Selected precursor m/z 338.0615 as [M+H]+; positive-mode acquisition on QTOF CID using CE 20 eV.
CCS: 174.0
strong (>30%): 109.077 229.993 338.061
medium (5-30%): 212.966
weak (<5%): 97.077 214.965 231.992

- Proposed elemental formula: C13H16BrN5O
- Canonical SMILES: Cc1nc(CNC(=O)c2[nH]nc(C3CC3)c2Br)[nH]c1C
